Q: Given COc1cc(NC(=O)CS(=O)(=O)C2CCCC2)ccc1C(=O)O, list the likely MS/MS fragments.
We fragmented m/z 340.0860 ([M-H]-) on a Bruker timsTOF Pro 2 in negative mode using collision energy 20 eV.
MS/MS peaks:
340.0871  39%
192.0298  100%
173.0275  16%
166.0502  2%
148.0404  62%
147.0482  22%
122.0603  2%
118.0296  11%
78.9864  6%
